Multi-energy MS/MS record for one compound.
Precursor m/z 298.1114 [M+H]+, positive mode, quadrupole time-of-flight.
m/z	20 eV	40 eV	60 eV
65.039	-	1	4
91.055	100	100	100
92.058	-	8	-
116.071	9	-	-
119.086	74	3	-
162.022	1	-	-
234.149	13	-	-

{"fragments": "119.086 C9H11+; 91.055 C7H7+", "formula": "C14H19NO4S", "name": "3-methyl-1-(2-phenylpropanesulfonyl)azetidine-3-carboxylic acid", "smiles": "CC(CS(=O)(=O)N1CC(C)(C(=O)O)C1)c1ccccc1"}
